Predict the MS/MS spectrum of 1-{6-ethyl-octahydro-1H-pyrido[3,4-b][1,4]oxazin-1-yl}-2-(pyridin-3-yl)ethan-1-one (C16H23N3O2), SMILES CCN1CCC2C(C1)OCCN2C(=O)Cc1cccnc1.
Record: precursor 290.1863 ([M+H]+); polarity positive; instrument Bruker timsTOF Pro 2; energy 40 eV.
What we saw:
92.050: 277 [C6H6N+]
98.097: 97 [C6H12N+]
100.076: 97 [C5H10NO+]
110.097: 279 [C7H12N+]
114.092: 137 [C6H12NO+]
120.045: 999 [C7H6NO+]
163.087: 272 [C9H11N2O+]
171.150: 191 [C9H19N2O+]
Ion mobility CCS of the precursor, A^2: 169.3
